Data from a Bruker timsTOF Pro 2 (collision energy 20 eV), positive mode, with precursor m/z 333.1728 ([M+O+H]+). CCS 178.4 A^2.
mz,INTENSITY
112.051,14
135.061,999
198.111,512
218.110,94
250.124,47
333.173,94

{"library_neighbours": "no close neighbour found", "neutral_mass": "316.1699", "formula": "C17H21FN4O", "fragments": "135.061 C9H8F+", "smiles": "COC1CC(c2nncn2C)N(CC=Cc2ccc(F)cc2)C1", "name": "3-[(2S,4R)-1-[3-(4-fluorophenyl)prop-2-en-1-yl]-4-methoxypyrrolidin-2-yl]-4-methyl-4H-1,2,4-triazole"}
